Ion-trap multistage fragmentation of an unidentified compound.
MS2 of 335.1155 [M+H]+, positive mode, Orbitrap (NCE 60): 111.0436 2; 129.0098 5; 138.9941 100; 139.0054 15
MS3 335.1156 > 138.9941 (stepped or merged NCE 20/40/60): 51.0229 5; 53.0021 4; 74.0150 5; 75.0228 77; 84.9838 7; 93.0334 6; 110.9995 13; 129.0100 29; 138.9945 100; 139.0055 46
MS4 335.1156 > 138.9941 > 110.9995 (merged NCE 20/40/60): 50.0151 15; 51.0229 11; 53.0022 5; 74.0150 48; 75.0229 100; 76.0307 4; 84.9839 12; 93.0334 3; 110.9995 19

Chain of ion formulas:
C17H20ClN2O3+ -(C10H16N2O2)-> C7H4ClO+ -(CO)-> C6H4Cl+
Q: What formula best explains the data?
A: C17H19ClN2O3
Q: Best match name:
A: 2-chloro-N-(1,8,8-trimethyl-2,4-dioxo-3-azabicyclo[3.2.1]oct-3-yl)benzamide
Q: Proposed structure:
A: CC12CCC(C(=O)N(NC(=O)c3ccccc3Cl)C1=O)C2(C)C
